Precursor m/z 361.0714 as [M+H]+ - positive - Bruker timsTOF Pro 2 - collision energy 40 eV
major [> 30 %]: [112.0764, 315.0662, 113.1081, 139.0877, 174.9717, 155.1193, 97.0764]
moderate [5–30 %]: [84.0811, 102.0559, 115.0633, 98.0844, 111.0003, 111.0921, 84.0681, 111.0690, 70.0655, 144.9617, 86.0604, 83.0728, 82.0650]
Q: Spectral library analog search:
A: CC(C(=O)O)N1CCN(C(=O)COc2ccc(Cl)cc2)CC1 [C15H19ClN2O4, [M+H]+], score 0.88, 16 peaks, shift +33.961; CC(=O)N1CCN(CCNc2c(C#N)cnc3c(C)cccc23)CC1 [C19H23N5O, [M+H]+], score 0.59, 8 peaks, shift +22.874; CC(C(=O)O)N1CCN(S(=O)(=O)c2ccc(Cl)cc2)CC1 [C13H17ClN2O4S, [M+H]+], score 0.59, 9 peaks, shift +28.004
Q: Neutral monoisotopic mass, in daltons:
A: 360.0644
Q: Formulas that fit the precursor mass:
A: C14H18ClN2O5P (-0.2 ppm), C15H18Cl2N2O4 (-0.7 ppm), C9H18ClF4N2O4P (+3.4 ppm), C12H15ClFN6O2P (-7.1 ppm), C17H14FN2O4P (-9.4 ppm); 142 CHNOPSFCl formulas within 10 ppm
Q: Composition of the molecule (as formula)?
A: C15H18Cl2N2O4
Q: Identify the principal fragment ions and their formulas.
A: 315.0662 C14H17Cl2N2O2+; 113.1081 C6H13N2+; 112.0764 C6H10NO+
Q: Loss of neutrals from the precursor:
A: CH2O2 (formic acid (or H2O + CO)) to 315.0662
Q: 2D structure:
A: C1CN(C(=O)COc2ccc(Cl)cc2Cl)CCN1C(C)C(=O)O
Q: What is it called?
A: 2-{4-[2-(2,4-dichlorophenoxy)acetyl]piperazin-1-yl}propanoic acid
